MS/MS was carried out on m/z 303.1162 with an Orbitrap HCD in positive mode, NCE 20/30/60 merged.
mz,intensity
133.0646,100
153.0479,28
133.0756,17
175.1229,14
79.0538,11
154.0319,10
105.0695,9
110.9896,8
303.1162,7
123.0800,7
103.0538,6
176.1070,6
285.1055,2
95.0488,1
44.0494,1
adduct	[M+H]+
candidate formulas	C16H18N2O2S (+0.1 ppm), C15H20ClFO3 (+1.4 ppm), C9H18N8S2 (-2.2 ppm), C10H24Cl2N4S (-3.1 ppm), C11H13F3N6O (-4.5 ppm); 23 CHNOPSFCl formulas within 5 ppm
formula	C16H18N2O2S
fragments	175.1229 C11H15N2+; 153.0479 C7H9N2S+; 133.0756 C8H9N2+; 133.0646 C9H9O+; 79.0538 C6H7+
smiles	CCc1ccc(C(=O)NCCNC(=O)c2cccs2)cc1
